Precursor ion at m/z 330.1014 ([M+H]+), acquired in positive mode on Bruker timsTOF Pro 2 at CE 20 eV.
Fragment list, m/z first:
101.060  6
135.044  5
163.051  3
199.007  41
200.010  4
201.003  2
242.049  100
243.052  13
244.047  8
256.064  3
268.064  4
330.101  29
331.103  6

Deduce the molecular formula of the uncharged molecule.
C14H19NO6S
Please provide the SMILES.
CN(CC1COCCO1)S(=O)(=O)c1ccc(CC(=O)O)cc1
Identity:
2-(4-{[(1,4-dioxan-2-yl)methyl](methyl)sulfamoyl}phenyl)acetic acid
